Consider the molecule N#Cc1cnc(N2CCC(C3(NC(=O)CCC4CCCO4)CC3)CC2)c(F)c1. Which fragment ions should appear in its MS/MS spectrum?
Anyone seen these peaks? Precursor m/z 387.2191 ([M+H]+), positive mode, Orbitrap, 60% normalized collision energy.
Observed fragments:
ions = [(53.0386,0.03,"C4H5+"),(55.0178,0.03,"C3H3O+"),(55.0542,0.04,"C4H7+"),(57.0335,0.16,"C3H5O+"),(67.0542,0.06,"C5H7+"),(71.0491,0.07,"C4H7O+"),(79.0542,0.30,"C6H7+"),(81.0335,0.13,"C5H5O+"),(81.0698,0.67,"C6H9+"),(83.0491,0.05,"C5H7O+"),(85.0283,1.00,"C4H5O2+"),(85.0647,0.05,"C5H9O+"),(91.0542,0.03,"C7H7+"),(107.0856,0.06,"C8H11+"),(109.0648,0.11,"C7H9O+"),(124.1122,0.07,"C8H14N+"),(127.0754,0.24,"C7H11O2+"),(150.0463,0.06,"C7H5FN3+"),(202.0778,0.14,"C11H9FN3+"),(244.1249,0.04,"C14H15FN3+")]
